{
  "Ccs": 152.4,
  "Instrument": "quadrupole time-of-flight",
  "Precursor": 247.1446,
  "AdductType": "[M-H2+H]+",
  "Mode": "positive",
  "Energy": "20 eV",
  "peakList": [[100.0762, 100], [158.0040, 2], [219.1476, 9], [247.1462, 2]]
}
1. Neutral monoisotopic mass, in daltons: 248.1525
2. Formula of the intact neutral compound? C14H20N2O2
3. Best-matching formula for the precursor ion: C14H19N2O2+
4. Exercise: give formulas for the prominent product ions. 219.1476 C13H19N2O+, 100.0762 C5H10NO+
5. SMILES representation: CC(Cc1ccc(O)cc1)N(C)C(=O)NC1CC1
